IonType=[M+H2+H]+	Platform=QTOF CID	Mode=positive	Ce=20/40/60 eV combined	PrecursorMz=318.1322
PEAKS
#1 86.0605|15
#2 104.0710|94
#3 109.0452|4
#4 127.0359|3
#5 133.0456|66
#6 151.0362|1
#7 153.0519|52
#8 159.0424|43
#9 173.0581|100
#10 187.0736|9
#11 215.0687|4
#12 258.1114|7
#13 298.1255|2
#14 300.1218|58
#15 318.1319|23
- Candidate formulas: C12H18ClN5O3 (-1.7 ppm), C15H16F3NO3 (+3.3 ppm), C13H21N3O2S2 (+5.6 ppm), C18H15F2NO2 (+6.9 ppm), C8H22ClN7S2 (+8.3 ppm); 47 CHNOPSFCl formulas within 10 ppm
- Formula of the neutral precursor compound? C15H16F3NO3
- Ion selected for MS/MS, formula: C15H19F3NO3+
- Best-matching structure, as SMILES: CC(CNC(=O)C1CC1c1ccc(C(F)(F)F)cc1)C(=O)O
